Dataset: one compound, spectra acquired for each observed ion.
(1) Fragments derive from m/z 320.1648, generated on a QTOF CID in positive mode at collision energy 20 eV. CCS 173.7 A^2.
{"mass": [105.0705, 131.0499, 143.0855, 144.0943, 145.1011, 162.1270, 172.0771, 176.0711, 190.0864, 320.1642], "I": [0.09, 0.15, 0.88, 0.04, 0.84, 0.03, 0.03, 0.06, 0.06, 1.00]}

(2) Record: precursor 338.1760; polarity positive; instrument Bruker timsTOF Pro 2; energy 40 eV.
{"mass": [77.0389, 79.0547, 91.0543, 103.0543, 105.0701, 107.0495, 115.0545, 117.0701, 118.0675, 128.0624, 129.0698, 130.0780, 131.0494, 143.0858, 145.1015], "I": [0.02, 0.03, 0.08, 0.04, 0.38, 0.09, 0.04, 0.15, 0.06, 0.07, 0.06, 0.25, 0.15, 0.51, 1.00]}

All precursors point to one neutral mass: 337.1681 from 320.1648 as [M+H-H2O]+; 337.1687 from 338.1760 as [M+H]+.
Q: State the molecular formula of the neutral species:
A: C21H23NO3
Q: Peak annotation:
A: from the [M+H-H2O]+ precursor, 176.0711 C10H10NO2+, 145.1011 C11H13+, 143.0855 C11H11+, 131.0499 C9H7O+, 105.0705 C8H9+
Q: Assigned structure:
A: Cc1cccc(CC2CN(C(=O)CC(C(=O)O)c3ccccc3)C2)c1
